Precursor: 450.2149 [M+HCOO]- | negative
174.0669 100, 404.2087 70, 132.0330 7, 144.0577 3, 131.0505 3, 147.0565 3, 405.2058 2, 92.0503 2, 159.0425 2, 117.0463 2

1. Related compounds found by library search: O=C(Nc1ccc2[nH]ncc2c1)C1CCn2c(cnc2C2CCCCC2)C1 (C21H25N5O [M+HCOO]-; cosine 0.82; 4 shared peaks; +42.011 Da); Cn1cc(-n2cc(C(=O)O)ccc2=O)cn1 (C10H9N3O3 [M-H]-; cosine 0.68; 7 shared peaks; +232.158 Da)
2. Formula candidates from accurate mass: C23H27N5O2 (+0.5 ppm), C22H31NO6 (+3.8 ppm), C14H34F2N5O2PS (+6.9 ppm); 65 CHNOPSFCl formulas within 10 ppm
3. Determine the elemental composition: C23H27N5O2
4. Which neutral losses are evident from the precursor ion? CH2O2 (formic acid from the adduct) to 404.2087
5. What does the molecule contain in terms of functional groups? amide, tertiary amine, benzene ring, pyridine, piperidine, pyrazole
6. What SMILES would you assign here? Cn1cc(-n2cc(C(=O)NCC3CCCCN3Cc3ccccc3)ccc2=O)cn1
7. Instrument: Bruker timsTOF Pro 2
8. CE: 40 eV
9. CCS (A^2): 212.6
